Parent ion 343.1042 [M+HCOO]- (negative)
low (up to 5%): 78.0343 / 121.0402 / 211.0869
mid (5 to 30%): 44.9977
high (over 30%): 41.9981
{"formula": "C15H14N4O3", "precursor_ion": "C16H15N4O5-", "fragments": "211.0869 C13H11N2O-; 121.0402 C6H5N2O-; 41.9981 CNO-", "diagnostic_ions": "41.9981 = cyanate", "rdbe": "11", "smiles": "NC(=O)c1cccc(C(=O)NC(C(N)=O)c2ccccc2)n1", "instrument": "Orbitrap ID-X", "collision_energy": "NCE 60"}
